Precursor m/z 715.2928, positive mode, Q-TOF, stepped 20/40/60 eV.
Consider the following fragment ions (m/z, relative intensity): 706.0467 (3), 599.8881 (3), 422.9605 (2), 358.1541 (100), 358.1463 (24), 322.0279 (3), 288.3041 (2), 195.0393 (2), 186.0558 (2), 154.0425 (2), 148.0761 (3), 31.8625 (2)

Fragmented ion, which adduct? [2M+H]+. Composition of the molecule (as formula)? C17H19N5O4. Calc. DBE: 11. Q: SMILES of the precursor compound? Cn1cnnc1CNC(=O)C1CCCN1C(=O)c1ccc2c(c1)OCO2.
